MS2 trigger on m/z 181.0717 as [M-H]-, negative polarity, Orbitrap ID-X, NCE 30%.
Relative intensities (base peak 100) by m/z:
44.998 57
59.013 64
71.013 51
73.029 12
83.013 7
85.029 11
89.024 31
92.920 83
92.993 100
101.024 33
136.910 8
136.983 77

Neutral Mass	182.0790
Formula	C6H14O6
